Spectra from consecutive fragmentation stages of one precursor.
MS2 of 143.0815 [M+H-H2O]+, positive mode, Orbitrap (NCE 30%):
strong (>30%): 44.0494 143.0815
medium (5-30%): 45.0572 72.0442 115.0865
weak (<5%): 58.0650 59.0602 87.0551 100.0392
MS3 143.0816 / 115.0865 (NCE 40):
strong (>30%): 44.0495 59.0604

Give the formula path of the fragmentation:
C6H11N2O2+, minus CO gives C5H11N2O+
{"formula": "C6H12N2O3", "smiles": "CN(C)NC(=O)CCC(=O)O", "name": "Daminozide"}
